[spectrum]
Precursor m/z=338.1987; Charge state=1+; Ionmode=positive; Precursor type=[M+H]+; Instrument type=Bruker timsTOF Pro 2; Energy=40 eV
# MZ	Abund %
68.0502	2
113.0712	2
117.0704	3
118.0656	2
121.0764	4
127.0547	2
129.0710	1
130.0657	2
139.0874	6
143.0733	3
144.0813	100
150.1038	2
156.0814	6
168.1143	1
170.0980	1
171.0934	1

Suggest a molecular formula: C19H23N5O
Contained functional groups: amide, tertiary amine, benzene ring, indole, pyrazole
Identify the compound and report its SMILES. Cc1cnn(C2CN(CC(=O)NCCc3c[nH]c4ccccc34)C2)c1
